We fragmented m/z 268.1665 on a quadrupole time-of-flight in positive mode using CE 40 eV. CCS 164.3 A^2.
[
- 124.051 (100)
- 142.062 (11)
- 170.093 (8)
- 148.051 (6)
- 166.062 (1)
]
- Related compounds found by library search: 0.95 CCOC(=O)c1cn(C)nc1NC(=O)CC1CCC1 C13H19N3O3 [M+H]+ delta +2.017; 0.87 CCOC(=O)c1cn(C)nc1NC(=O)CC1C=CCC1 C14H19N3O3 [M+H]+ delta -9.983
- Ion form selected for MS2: [M+H]+
- Which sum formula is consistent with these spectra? C13H21N3O3
- State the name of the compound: ethyl 3-(3,3-dimethylbutanamido)-1-methyl-1H-pyrazole-4-carboxylate
- What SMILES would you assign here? O=C(OCC)c1cn(C)nc1NC(=O)CC(C)(C)C
